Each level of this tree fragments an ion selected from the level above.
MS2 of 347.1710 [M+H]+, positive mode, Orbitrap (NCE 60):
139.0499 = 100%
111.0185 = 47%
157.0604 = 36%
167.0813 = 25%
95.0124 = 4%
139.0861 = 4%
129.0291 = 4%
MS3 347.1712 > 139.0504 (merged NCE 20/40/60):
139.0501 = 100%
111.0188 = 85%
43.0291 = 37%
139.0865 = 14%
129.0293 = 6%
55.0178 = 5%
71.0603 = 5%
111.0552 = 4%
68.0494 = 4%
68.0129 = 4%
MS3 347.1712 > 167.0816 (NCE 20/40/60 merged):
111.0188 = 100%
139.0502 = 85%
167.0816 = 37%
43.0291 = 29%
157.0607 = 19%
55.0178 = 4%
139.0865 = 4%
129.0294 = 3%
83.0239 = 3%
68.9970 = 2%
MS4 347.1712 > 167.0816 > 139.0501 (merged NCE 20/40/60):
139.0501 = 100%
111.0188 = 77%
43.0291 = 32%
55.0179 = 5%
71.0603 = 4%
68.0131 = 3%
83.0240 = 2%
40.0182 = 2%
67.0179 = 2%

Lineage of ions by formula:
C17H23N4O4+ -(C11H16N2O2)-> C6H7N2O2+
C17H23N4O4+ -(C9H12N2O2)-> C8H11N2O2+ -(C2H4)-> C6H7N2O2+
FORMULA: C17H22N4O4
SMILES: CCOc1nn(CC)cc1C(=O)N1CCN(C(=O)c2ccco2)CC1
